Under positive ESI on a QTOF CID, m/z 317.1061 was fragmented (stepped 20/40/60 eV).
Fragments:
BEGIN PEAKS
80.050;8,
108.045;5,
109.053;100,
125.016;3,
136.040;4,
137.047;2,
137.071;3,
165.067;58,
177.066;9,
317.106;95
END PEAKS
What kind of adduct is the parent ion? [M+H]+. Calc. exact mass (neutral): 316.0979. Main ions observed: 177.066 C9H9N2O2+, 136.040 C7H6NO2+, 125.016 C7H6Cl+, 108.045 C6H6NO+, 80.050 C5H6N+. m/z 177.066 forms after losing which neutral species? C8H9Cl. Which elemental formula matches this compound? C17H17ClN2O2. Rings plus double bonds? 10. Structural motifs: amide; benzene ring; pyridine; aryl chloride. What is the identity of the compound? 4-{3-[(2-chlorophenyl)methyl]azetidine-1-carbonyl}-1-methyl-1,2-dihydropyridin-2-one. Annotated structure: Cn1ccc(C(=O)N2CC(Cc3ccccc3Cl)C2)cc1=O.
